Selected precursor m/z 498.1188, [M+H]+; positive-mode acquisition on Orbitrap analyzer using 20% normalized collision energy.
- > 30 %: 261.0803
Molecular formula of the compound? C22H23N7OS3. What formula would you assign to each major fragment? 261.0803 C12H13N4OS+. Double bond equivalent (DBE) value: 15. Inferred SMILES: CCn1c(SCC(=O)Nc2nnc(SCc3cccc(C)c3)s2)nnc1-c1ccc(N)cc1.
